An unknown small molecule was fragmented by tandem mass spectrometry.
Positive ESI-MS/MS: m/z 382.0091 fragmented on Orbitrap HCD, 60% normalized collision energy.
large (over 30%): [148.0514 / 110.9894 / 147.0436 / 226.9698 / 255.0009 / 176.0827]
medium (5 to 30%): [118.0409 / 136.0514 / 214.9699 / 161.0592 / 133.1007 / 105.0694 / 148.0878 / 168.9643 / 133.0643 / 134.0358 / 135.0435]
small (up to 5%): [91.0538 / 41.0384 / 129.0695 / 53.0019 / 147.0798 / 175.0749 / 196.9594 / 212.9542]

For [M+H]+ the neutral molecule weighs 382.0091 - 1.0073 = 381.0018.
Elemental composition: C16H16BrNO3S, -4.2 ppm, RDBE 9.
Formulas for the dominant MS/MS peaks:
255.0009 C11H12BrO2+, loss of C5H5NOS
226.9698 C9H8BrO2+, loss of C7H9NOS
148.0514 C9H8O2+, loss of C7H9BrNOS
147.0436 C9H7O2+, loss of C7H10BrNOS
110.9894 C5H3OS+, loss of C11H14BrNO2
Product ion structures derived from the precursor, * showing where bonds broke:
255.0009 *C(C)c1cc2c(cc1Br)OCCCO2
226.9698 *c1cc2c(cc1Br)OCCCO2
148.0514 *c1cc2c(cc1*)OCCCO2
147.0436 *c1cc2c(cc1*)OCCCO2
Result: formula C16H16BrNO3S, SMILES C1CCOc2cc(C(C)NC(=O)c3cccs3)c(Br)cc2O1
Caveat: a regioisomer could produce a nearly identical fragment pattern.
